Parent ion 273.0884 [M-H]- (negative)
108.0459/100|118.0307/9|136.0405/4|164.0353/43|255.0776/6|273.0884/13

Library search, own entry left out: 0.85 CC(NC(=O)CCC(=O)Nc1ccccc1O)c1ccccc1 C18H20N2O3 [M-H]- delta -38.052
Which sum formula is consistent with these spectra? C14H14N2O4
Label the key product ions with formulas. 255.0776 C14H11N2O3-; 164.0353 C8H6NO3-; 136.0405 C7H6NO2-; 118.0307 C7H4NO-; 108.0459 C6H6NO-
Mass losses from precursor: H2O (water) to 255.0776
Molecular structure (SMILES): CC(NC(=O)c1ccoc1)C(=O)Nc1ccccc1O
Instrument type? Bruker timsTOF Pro 2
Energy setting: 20 eV
Collision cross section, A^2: 163.2
